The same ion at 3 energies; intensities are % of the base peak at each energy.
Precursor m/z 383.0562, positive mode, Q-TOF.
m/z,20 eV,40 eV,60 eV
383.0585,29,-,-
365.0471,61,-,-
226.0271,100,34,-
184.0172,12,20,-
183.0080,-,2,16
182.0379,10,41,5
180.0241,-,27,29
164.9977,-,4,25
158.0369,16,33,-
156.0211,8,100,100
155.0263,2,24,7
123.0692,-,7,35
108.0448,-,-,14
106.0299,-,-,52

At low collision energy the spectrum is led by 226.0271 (C10H9ClNO3+); at high energy, 156.0211 (C7H7ClNO+) takes over.
Precursor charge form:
[M+H]+
Product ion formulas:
365.0471 C17H15Cl2N2O3+, 226.0271 C10H9ClNO3+, 182.0379 C9H9ClNO+, 180.0241 C9H7ClNO+, 158.0369 C7H9ClNO+, 156.0211 C7H7ClNO+, 108.0448 C6H6NO+, 106.0299 C6H4NO+
Best-fit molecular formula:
C17H16Cl2N2O4
Compound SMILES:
COc1ccc(NC(=O)CC(=O)Nc2ccc(OC)c(Cl)c2)cc1Cl
